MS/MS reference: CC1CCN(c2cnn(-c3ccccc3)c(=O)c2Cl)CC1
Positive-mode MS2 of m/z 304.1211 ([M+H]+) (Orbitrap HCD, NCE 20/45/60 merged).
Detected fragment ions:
Short | 92.0495,105.0449,146.0598,226.0987,55.0542 [C4H7+],129.0211,141.0212
Medium | 155.0367,207.0330 [C10H8ClN2O+],95.0492,127.0179
Tall | 304.1212 [C16H19ClN3O+]
